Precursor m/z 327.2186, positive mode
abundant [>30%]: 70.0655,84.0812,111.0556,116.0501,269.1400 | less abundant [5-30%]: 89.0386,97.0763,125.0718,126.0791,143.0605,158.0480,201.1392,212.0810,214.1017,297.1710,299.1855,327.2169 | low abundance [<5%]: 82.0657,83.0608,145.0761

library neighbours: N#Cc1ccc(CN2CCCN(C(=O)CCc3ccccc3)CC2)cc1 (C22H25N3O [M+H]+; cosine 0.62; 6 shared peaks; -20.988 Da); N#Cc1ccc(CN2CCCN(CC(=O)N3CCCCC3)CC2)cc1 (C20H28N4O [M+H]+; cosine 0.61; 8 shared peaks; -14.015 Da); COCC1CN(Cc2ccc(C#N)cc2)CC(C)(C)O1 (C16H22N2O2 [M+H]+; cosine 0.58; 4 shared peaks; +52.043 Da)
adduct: [M+H]+
candidate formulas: C19H26N4O (+2.0 ppm), C11H30N6O3S (+4.0 ppm), C14H32FN2O3P (-6.5 ppm), C16H30N4OS (-8.3 ppm); 20 CHNOPSFCl formulas within 10 ppm
formula: C19H26N4O
neutral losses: C2H4 (ethylene) to 299.1855
smiles: CN(C)C1(c2nc(-c3cccc(CN4CCCCC4)c3)no2)CC1
name: N,N-dimethyl-1-(3-{3-[(piperidin-1-yl)methyl]phenyl}-1,2,4-oxadiazol-5-yl)cyclopropan-1-amine
instrument: Bruker timsTOF Pro 2
collision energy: 40 eV
ccs: 192.7
